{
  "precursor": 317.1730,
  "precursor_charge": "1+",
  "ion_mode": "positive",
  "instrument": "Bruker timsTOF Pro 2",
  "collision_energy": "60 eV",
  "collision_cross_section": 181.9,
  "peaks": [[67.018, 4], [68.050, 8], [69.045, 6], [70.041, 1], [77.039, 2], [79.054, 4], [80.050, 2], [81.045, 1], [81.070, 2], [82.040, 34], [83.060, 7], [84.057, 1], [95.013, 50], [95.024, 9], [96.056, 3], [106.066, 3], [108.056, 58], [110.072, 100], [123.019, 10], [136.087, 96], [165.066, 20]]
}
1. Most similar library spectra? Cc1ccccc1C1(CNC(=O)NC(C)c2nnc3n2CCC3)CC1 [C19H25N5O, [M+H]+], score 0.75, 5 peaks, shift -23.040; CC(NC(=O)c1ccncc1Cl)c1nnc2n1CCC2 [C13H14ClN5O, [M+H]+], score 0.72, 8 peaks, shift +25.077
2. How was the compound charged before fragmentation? [M+H]+
3. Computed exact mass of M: 316.1648
4. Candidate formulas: C15H20N6O2 (+3.0 ppm), C19H24O4 (-5.5 ppm), C14H24N2O6 (+7.2 ppm); 34 CHNOPSFCl formulas within 10 ppm
5. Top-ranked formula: C15H20N6O2
6. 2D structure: CCCn1nc(C(=O)NC(C)c2nnc3n2CCC3)ccc1=O
